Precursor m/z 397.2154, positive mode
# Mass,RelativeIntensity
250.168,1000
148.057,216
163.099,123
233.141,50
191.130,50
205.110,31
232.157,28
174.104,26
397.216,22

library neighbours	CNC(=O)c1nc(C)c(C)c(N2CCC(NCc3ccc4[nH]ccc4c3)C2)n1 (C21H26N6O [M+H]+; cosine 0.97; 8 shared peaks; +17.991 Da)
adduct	[M+H]+
candidate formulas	C21H25FN6O (+1.9 ppm), C22H34Cl2N2 (-4.5 ppm), C16H25F5N6 (+5.1 ppm), C12H28F4N6O4 (-6.8 ppm), C22H30F2O4 (-7.8 ppm); 71 CHNOPSFCl formulas within 10 ppm
formula	C21H25FN6O
fragments	250.168 C12H20N5O+, 233.141 C12H17N4O+, 148.057 C9H7FN+
rdbe	12
groups	amide; secondary amine; benzene ring; indole; pyrrolidine; pyrimidine; aryl fluoride
smiles	CNC(=O)c1nc(C)c(C)c(N2CCC(NCc3cc4c(F)cccc4[nH]3)C2)n1
instrument	Bruker timsTOF Pro 2
collision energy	stepped 20/40/60 eV
ccs	183.8
